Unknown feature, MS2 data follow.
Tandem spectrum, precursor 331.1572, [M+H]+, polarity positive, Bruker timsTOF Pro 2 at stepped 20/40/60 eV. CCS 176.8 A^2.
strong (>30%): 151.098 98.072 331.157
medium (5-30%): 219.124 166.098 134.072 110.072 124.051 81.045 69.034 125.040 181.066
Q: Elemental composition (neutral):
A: C17H19FN4O2
Q: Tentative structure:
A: Cc1cc(NC(=O)CCCOc2cccc(F)c2)n(CCC#N)n1
Q: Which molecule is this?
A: N-[1-(2-cyanoethyl)-3-methyl-1H-pyrazol-5-yl]-4-(3-fluorophenoxy)butanamide
